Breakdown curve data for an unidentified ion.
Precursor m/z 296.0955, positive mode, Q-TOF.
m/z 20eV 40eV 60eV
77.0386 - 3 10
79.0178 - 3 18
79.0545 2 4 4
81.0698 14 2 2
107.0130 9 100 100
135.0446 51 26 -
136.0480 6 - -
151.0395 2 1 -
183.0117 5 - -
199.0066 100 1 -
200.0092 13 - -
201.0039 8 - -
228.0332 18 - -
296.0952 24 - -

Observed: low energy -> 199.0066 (C8H7O4S+) base peak; high energy -> 107.0130 (C6H3O2+) base peak.
adduct: [M+H-H2O]+
fragments: 228.0332 C9H10NO4S+; 199.0066 C8H7O4S+; 135.0446 C8H7O2+; 107.0130 C6H3O2+; 81.0698 C6H9+; 79.0178 C5H3O+
formula: C14H19NO5S
smiles: O=S(=O)(NCC1CCCC1O)c1cccc2c1OCCO2
